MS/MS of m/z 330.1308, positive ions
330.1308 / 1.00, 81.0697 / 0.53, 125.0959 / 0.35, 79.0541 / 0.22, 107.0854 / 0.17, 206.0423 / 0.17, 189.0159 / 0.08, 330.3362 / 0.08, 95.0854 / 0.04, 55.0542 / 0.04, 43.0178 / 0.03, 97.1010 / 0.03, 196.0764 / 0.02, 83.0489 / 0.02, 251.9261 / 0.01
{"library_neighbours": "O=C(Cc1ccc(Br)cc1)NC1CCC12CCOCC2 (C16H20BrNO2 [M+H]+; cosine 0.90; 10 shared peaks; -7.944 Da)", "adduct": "[M+H]+", "formula": "C16H18F3NO3", "fragments": "206.0423 C8H7F3NO2+; 125.0959 C8H13O+; 107.0854 C8H11+; 81.0697 C6H9+; 79.0541 C6H7+", "rdbe": "7", "smiles": "O=C(NC1CCC12CCOCC2)c1cccc(OC(F)(F)F)c1", "instrument": "Orbitrap ID-X", "collision_energy": "20% (normalized)"}
